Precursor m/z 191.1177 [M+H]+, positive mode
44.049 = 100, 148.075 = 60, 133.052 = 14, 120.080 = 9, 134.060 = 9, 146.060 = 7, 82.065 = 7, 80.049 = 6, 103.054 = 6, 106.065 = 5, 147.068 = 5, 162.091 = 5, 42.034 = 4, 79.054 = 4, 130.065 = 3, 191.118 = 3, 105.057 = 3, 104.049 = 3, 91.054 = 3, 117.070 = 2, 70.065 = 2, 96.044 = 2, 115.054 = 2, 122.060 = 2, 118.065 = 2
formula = C11H14N2O
fragments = 148.075 C9H10NO+, 146.060 C9H8NO+, 134.060 C8H8NO+, 133.052 C8H7NO+, 120.080 C8H10N+, 82.065 C5H8N+, 80.049 C5H6N+, 44.049 C2H6N+
class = Lupin alkaloids / Cytisine and derivatives
smiles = O=c1cccc2n1CC1CNCC2C1
name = Cytisine
instrument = Orbitrap ID-X
collision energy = 60% (normalized)
